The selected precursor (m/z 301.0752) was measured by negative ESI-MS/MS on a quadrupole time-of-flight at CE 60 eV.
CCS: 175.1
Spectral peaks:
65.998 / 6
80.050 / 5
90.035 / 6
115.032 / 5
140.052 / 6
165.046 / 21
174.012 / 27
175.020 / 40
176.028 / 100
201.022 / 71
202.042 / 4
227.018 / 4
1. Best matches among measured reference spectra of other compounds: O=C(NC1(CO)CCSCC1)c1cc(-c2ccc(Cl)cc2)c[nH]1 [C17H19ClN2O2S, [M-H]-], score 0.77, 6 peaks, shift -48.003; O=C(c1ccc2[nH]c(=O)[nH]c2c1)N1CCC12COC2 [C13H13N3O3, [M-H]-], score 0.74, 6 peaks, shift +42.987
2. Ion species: [M-H]-
3. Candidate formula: C16H15ClN2O2
4. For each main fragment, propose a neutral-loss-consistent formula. 201.022 C11H6ClN2-; 176.028 C10H7ClN-; 174.012 C10H5ClN-
5. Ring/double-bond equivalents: 10
6. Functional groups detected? amide; benzene ring; aryl chloride
7. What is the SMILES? O=C(c1cc(-c2ccc(Cl)cc2)c[nH]1)N1CCC12COC2
